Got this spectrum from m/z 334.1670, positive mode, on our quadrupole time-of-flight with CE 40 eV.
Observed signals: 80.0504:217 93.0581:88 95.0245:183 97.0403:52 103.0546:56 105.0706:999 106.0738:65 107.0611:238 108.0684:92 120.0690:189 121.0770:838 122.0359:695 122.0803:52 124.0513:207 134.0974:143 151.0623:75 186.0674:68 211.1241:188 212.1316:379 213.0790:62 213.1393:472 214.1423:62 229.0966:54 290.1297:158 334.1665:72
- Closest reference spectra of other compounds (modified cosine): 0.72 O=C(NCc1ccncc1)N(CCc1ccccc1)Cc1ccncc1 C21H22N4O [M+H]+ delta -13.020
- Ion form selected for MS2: [M+H]+
- Determine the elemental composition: C19H19N5O
- Calc. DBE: 13
- Top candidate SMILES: Nc1ncncc1C(=O)N(CCc1ccccc1)Cc1ccncc1
